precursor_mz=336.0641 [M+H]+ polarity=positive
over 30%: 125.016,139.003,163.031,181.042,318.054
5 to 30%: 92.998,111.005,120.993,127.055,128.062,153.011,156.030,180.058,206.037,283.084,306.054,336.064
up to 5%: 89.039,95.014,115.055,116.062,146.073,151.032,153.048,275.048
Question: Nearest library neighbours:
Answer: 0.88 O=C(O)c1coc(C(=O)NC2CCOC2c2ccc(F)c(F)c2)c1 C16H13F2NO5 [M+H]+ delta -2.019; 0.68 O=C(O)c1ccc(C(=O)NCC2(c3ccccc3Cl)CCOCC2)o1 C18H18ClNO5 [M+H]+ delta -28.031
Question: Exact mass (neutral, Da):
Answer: 335.0561
Question: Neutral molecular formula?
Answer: C16H14ClNO5
Question: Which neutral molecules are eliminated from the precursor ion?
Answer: H2O (water) to 318.054
Question: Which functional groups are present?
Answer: carboxylic acid; amide; benzene ring; furan; aryl chloride
Question: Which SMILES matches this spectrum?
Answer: O=C(O)c1coc(C(=O)NC2CCOC2c2ccc(Cl)cc2)c1
Question: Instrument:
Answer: Bruker timsTOF Pro 2
Question: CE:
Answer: stepped 20/40/60 eV
Question: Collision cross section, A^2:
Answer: 181.6
